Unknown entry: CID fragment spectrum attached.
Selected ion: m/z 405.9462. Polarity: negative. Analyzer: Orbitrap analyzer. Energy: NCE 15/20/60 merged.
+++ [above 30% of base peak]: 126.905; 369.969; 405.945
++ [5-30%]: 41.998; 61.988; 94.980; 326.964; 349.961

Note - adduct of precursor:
[M+Cl]-
From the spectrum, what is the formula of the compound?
C9H11FIN3O4
Compound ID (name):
Fiacitabine
In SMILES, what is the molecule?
O=c1nc(N)c(I)cn1C1OC(CO)C(O)C1F
